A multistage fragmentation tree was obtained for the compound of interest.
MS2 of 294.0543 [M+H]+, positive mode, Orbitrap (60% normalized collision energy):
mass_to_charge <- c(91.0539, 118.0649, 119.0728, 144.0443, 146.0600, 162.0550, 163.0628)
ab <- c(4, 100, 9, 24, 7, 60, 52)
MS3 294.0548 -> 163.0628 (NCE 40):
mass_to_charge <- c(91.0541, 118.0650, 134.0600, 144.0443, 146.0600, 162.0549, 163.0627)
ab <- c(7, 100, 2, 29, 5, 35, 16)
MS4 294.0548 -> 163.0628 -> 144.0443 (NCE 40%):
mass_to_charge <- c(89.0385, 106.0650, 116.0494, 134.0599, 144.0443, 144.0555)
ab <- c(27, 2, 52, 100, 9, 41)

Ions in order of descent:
C12H12N3O4S+ -(C3H3N2O2S)-> C9H9NO2+ -(H3O)-> C9H6NO+
{"formula": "C12H11N3O4S", "smiles": "n1c[nH]c(S(=O)(=O)N2CCc3cc(C(=O)O)ccc32)c1"}
